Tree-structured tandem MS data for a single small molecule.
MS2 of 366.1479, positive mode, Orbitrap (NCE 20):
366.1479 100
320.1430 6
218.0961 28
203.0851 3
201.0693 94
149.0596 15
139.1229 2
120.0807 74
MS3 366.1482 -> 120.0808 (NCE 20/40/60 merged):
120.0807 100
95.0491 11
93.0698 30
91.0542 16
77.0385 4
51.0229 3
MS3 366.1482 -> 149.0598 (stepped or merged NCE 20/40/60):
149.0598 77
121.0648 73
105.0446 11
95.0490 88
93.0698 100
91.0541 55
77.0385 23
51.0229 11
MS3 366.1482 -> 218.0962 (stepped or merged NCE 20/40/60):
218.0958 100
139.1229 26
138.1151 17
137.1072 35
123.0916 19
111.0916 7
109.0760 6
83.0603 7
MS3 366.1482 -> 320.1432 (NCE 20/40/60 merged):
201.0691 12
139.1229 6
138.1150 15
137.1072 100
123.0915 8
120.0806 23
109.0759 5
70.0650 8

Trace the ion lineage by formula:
C17H24N3O4S+ -(C9H14N2O4S)-> C8H10N+
C17H24N3O4S+ -(C8H15N3O2S)-> C9H9O2+
C17H24N3O4S+ -(CH2O2)-> C16H22N3O2S+
{"adduct": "[M+H]+", "formula": "C17H23N3O4S", "smiles": "CCc1nn(C)c(CC)c1S(=O)(=O)NC(C(=O)O)c1cccc(C)c1"}
